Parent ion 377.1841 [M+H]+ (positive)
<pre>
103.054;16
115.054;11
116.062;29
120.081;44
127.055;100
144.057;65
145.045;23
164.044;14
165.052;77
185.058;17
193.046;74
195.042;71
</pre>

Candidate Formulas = C12H26F2N4O7 (-0.4 ppm), C21H23F3N2O (+1.5 ppm), C15H28ClF3N2O3 (+7.4 ppm), C20H31Cl2FO (+8.6 ppm), C21H29O4P (-9.4 ppm); 80 CHNOPSFCl formulas within 10 ppm
Formula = C21H23F3N2O
Groups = amide, tertiary amine, benzene ring, trifluoromethyl
Smiles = CN(C)C(CNC(=O)C1CC1c1ccc(C(F)(F)F)cc1)c1ccccc1
Instrument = Bruker timsTOF Pro 2
Collision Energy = 60 eV
Ccs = 197.9
